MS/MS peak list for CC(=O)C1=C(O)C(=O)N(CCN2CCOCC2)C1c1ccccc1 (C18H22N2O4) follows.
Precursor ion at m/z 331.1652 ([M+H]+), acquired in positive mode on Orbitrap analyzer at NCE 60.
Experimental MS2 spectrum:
# m/e  intensity [%]  Annotation
43.018  7  C2H3O+
70.065  9  C4H8N+
72.044  9  C3H6NO+
100.075  24  C5H10NO+
114.091  36  C6H12NO+
131.049  100  C9H7O+
144.080  10  C10H10N+
172.075  14  C11H10NO+
173.059  34  C11H9O2+
200.070  8  C12H10NO2+
201.078  15  C12H11NO2+
202.086  9  C12H12NO2+
